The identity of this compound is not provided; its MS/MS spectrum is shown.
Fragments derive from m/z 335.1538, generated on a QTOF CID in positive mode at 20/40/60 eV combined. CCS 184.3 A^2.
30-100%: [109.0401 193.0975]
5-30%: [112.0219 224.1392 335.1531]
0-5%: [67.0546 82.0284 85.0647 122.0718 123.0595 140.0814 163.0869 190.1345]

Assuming [M+H]+, what neutral mass results? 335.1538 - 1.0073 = 334.1465 Da.
52 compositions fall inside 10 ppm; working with C16H22N4O2S (+0.5 ppm; RDBE 8).
So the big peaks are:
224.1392 C11H18N3O2+, loss of C5H5NS
193.0975 C10H13N2O2+, loss of C6H10N2S
190.1345 C11H16N3+, loss of C5H7NO2S
112.0219 C5H6NS+, loss of C11H17N3O2
109.0401 C5H5N2O+, loss of C11H18N2OS
The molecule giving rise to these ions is Cc1c(C(=O)N(C)CCc2nccs2)cnn1C1CCOCC1 (C16H22N4O2S).
Caveat: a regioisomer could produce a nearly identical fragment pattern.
